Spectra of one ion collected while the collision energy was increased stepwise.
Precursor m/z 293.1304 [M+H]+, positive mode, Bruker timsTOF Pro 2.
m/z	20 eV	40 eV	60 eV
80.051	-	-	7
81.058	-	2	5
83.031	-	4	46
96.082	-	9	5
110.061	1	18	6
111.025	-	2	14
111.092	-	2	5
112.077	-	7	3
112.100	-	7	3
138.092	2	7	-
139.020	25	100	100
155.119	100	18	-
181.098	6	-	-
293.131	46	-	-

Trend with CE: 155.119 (C8H15N2O+) dominant early, 139.020 (C7H4FO2+) dominant late.
{"fragments": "155.119 C8H15N2O+; 139.020 C7H4FO2+; 111.025 C6H4FO+; 83.031 C5H4F+", "formula": "C15H17FN2O3", "smiles": "Cc1noc(C)c1CCCNC(=O)c1c(O)cccc1F"}
